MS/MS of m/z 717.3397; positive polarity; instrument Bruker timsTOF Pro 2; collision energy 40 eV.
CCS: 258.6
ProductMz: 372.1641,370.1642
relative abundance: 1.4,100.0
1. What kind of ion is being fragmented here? [2M+Na]+
2. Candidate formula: C20H21N5O
3. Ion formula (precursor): C40H42N10NaO2+
